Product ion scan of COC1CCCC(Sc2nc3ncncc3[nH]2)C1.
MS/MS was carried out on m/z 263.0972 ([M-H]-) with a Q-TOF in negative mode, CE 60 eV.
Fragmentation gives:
90.0090:15 92.0247:23 95.9779:64 117.0198:22[C5HN4-] 119.0359:100[C5H3N4-] 121.9815:10 122.9892:89 148.9923:34[C5HN4S-] 150.0007:74 151.0082:100[C5H3N4S-]
